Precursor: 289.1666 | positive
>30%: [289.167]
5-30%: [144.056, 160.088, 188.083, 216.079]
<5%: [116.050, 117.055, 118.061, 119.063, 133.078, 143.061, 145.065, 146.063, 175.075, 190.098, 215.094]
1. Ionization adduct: [M+H]+
2. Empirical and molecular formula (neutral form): C15H20N4O2
3. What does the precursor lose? C4H11N (diethylamine) to 216.079
4. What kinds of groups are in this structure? amide; pyridine; pyrazole
5. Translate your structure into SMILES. CCN(CC)C(=O)c1cc(C2CC2)nc2c1c(=O)[nH]n2C
6. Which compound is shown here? 6-cyclopropyl-N,N-diethyl-1-methyl-3-oxo-1H,2H,3H-pyrazolo[3,4-b]pyridine-4-carboxamide
7. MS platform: Bruker timsTOF Pro 2
8. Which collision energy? stepped 20/40/60 eV
9. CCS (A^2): 168.7
